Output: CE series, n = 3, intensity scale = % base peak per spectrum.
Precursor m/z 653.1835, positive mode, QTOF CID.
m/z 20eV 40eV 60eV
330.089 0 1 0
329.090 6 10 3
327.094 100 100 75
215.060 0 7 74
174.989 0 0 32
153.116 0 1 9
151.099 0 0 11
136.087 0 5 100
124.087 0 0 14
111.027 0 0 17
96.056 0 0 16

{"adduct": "[2M+H]+", "formula": "C13H18N4O2S2", "smiles": "Cc1cc(S(=O)(=O)NCc2nnc(C)n2C2CC2)sc1C", "name": "N-[(4-cyclopropyl-5-methyl-4H-1,2,4-triazol-3-yl)methyl]-4,5-dimethylthiophene-2-sulfonamide"}
